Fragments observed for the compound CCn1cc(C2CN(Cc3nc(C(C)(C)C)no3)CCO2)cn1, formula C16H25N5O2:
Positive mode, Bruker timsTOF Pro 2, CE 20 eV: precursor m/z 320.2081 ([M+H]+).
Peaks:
s (above 30% of base peak): 194.1294	320.2087. m (5-30%): 109.0768	180.1138	181.1215	182.1294	209.1405. w (below 5%): 139.0874	192.1134	220.1090	237.1352	264.1464.
